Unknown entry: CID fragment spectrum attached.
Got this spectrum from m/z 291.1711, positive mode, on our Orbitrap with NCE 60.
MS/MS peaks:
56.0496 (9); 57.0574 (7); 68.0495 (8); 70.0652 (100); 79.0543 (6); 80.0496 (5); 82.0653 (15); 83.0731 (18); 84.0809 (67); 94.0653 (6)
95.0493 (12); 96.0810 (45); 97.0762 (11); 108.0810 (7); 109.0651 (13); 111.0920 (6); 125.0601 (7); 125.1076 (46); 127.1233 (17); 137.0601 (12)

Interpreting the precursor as [M+H]+ gives M = 291.1711 - 1.0073, i.e. 290.1638 Da.
We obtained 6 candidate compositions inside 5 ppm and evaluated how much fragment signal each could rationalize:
C9H22N8OS +0.3 ppm, 96%
C13H23FN2O4 -1.2 ppm, 97%
C16H22N2O3 +2.7 ppm, 100%
C14H24F2N2S +3.4 ppm, 90%
Fragment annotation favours C16H22N2O3, with a +2.7 ppm error and RDBE of 7.
Identify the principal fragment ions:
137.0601 C8H9O2+, loss of C8H14N2O
127.1233 C7H15N2+, loss of C9H8O3
125.1076 C7H13N2+, loss of C9H10O3
109.0651 C7H9O+, loss of C9H14N2O2
96.0810 C6H10N+, loss of C10H13NO3
84.0809 C5H10N+, loss of C11H13NO3
83.0731 C5H9N+, loss of C11H14NO3
82.0653 C5H8N+, loss of C11H15NO3
70.0652 C4H8N+, loss of C12H15NO3; pyrrolinium (proline/pyrrolidine immonium)
In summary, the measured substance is COc1ccc(OCC(=O)N2CCN3CCCC3C2)cc1, of composition C16H22N2O3.
